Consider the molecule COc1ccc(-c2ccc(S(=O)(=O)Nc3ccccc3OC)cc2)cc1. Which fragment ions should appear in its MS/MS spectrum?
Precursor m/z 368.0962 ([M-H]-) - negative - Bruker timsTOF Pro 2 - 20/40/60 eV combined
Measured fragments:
168.0578	24	C12H8O-
183.0812	22	C13H11O-
184.0529	6
194.0620	7
247.0441	26	C13H11O3S-
273.0798	11
274.0867	26
288.1028	6
289.1116	21
353.0725	13	C19H15NO4S-
368.0968	100	C20H18NO4S-
Collision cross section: 194.4
